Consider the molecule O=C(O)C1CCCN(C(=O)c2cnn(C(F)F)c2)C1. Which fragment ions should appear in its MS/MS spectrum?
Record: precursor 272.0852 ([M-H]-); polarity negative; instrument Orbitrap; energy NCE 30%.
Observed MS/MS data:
mz,intensity
50.003,31
120.020,100
134.035,25
188.082,24
204.077,25
205.061,78
228.095,43
272.085,24
